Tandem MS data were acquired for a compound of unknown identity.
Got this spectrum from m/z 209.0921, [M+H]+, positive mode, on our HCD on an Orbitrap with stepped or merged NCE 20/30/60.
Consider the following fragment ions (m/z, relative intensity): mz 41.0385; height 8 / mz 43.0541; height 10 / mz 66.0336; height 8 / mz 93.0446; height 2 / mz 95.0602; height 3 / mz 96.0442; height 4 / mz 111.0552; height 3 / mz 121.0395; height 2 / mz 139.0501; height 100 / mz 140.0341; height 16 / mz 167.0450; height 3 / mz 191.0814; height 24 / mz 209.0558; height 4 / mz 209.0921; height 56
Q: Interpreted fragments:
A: 191.0814 C10H11N2O2+; 139.0501 C6H7N2O2+; 66.0336 C4H4N+; 43.0541 C3H7+; 41.0385 C3H5+
Q: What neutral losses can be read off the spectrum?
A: H2O (water) to 191.0814
Q: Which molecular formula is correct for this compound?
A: C10H12N2O3
Q: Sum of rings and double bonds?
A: 6
Q: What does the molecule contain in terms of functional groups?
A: carboxylic acid; amide; pyridine
Q: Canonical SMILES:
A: N(C(=O)C(C)C)c1cc(C(=O)O)ccn1
Q: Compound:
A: 2-isobutyramidoisonicotinic acid
